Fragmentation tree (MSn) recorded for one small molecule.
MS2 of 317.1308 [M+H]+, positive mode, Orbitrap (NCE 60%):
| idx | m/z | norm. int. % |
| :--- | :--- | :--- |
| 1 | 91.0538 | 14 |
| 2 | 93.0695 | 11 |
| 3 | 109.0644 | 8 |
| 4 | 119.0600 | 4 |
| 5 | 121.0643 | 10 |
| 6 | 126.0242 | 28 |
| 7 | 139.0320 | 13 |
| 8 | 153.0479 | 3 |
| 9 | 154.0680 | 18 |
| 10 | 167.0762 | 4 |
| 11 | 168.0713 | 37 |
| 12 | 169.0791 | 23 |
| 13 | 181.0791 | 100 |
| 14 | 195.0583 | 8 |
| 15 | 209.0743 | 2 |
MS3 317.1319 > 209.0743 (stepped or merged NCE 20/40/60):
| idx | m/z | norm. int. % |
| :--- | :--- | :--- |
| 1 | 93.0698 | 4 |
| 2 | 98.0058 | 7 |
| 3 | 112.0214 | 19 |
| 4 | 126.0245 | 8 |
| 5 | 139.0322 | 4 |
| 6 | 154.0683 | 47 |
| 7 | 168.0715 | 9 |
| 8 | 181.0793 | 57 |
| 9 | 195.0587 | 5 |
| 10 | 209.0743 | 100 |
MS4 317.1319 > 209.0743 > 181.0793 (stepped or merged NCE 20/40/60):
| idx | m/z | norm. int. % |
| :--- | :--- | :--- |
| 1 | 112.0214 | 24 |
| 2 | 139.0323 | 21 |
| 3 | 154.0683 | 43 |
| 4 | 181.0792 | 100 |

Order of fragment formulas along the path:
C17H21N2O2S+ -(C7H8O)-> C10H13N2OS+ -(CO)-> C9H13N2S+
Question: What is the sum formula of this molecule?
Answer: C17H20N2O2S
Question: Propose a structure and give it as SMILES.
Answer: CC1CCc2sc(NC(=O)COc3cccc(C)c3)nc2C1
